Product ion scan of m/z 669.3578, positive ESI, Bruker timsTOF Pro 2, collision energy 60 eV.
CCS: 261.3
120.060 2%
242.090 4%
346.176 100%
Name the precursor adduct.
[2M+Na]+
What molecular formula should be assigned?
C16H25N3O4
What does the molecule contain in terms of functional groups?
amide, lactam, methoxy
Structural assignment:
CCc1noc(C)c1CNC(=O)CN1CCCCC(OC)C1=O
Identify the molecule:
N-[(3-ethyl-5-methyl-1,2-oxazol-4-yl)methyl]-2-(3-methoxy-2-oxoazepan-1-yl)acetamide
